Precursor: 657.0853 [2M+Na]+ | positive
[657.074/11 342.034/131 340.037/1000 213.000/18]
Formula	C12H13F2N3OS2
Instrument	Bruker timsTOF Pro 2
Collision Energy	20 eV
Ccs	243.0
